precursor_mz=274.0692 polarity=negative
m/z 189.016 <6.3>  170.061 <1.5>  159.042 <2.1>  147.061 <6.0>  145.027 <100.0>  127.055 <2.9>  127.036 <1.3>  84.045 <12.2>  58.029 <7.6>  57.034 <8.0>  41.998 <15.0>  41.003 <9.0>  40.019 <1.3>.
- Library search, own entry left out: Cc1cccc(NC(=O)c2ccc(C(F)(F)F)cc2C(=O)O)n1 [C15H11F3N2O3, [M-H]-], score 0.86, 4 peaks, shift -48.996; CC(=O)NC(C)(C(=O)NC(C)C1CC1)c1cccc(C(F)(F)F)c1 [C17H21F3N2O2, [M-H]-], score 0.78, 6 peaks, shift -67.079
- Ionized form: [M-H]-
- What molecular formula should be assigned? C12H12F3NO3
- Which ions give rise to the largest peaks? 145.027 C7H4F3-; 84.045 C4H6NO-; 58.029 C2H4NO-; 57.034 C3H5O-; 41.998 CNO-; 41.003 C2HO-
- Which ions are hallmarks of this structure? 41.998 = cyanate
- Count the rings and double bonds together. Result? 6
- Can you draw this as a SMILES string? CC(=O)NC(C)(C(=O)O)c1cccc(C(F)(F)F)c1
- MS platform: Orbitrap ID-X
- Which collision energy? NCE 60
